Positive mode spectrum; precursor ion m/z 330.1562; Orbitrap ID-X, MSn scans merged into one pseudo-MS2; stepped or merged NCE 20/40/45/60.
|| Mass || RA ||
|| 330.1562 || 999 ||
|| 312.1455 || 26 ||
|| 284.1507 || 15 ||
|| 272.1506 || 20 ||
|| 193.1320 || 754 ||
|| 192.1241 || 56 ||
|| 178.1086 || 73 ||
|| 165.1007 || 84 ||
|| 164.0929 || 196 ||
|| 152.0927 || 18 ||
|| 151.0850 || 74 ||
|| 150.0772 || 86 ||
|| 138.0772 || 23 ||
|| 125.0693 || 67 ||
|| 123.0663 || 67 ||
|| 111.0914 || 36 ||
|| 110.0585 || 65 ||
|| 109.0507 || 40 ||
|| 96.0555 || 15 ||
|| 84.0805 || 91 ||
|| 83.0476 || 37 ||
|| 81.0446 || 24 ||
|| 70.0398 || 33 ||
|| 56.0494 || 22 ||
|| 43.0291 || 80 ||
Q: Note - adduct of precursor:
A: [M+H]+
Q: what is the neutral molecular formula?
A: C16H19N5O3
Q: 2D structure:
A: Nc1nc(COc2ccc3c(c2)OCO3)nc(N2CCCCC2)n1
